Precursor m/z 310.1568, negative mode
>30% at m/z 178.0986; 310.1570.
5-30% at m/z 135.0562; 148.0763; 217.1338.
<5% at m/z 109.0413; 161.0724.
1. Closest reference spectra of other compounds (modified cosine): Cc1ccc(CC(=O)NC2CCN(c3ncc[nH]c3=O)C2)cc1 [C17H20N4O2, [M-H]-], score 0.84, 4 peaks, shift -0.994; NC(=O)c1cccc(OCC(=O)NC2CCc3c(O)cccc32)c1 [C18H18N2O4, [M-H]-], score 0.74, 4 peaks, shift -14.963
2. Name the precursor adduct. [M-H]-
3. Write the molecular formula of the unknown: C18H21N3O2
4. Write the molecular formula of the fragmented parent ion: C18H20N3O2-
5. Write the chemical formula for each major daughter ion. 217.1338 C13H17N2O-, 178.0986 C9H12N3O-, 148.0763 C9H10NO-, 135.0562 C7H7N2O-, 109.0413 C5H5N2O-
6. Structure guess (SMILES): O=C(CCc1ccccc1)N1CCN(C(=O)c2ccc[nH]2)CC1
7. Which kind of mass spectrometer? Bruker timsTOF Pro 2
8. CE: 20 eV
9. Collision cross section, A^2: 183.6
